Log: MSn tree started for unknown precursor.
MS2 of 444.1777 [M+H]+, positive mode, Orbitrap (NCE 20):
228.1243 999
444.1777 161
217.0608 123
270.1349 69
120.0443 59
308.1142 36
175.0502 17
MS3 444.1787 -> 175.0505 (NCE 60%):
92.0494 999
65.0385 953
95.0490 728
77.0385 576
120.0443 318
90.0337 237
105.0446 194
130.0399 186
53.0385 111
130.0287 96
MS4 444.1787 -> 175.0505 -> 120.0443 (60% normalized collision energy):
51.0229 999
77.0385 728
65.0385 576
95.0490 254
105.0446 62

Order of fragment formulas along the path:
C23H22N7O3+ -(C14H15N5O)-> C9H7N2O2+ -(C2HNO)-> C7H6NO+
{"formula": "C23H21N7O3", "class": "Organoheterocyclic compounds / Benzodiazepines", "smiles": "O=C(CC1NC(=O)c2ccccc2NC1=O)Nc1n[nH]c(CCc2c[nH]c3ccccc23)n1"}
